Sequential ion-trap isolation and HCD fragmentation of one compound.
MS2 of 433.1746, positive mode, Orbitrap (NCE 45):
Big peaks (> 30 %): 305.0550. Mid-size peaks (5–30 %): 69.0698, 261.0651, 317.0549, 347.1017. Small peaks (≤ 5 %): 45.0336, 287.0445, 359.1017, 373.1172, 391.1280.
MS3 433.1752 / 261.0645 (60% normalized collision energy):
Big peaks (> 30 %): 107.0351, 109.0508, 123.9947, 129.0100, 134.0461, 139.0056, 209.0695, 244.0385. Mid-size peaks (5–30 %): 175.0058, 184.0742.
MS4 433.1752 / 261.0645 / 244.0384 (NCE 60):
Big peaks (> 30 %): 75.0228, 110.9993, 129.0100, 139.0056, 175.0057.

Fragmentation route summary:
C20H26ClN6O3+, minus C9H16O3 gives C11H10ClN6+, minus H3N gives C11H7ClN5+
Adduct: [M+H]+
Formula: C20H25ClN6O3
Class: Organoheterocyclic compounds > Imidazopyrimidines > Purines and purine derivatives
Smiles: CC(C)C(CO)Nc1nc(Nc2ccc(C(=O)O)c(Cl)c2)c2ncn(C(C)C)c2n1
Name: Purvalanol B
